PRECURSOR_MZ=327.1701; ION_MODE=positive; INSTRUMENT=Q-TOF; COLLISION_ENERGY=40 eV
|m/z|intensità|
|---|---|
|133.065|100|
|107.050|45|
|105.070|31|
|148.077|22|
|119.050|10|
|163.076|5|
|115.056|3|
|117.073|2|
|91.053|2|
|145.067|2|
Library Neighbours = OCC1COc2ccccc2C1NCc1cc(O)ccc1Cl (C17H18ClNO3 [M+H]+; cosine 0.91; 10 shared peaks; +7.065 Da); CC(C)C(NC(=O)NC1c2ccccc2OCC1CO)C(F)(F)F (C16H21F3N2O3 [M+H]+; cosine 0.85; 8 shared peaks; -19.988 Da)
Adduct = [M+H]+
Candidate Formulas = C19H22N2O3 (-0.7 ppm), C14H25F3N2OS (-3.5 ppm), C16H23FN2O4 (-4.2 ppm); 40 CHNOPSFCl formulas within 10 ppm
Formula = C19H22N2O3
Fragments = 148.077 C9H10NO+, 133.065 C9H9O+, 119.050 C8H7O+, 107.050 C7H7O+, 105.070 C8H9+
Rdbe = 10
Groups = amide; alcohol; secondary amine; benzene ring
Smiles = CNC(=O)c1cccc(CNC2c3ccccc3OCC2CO)c1
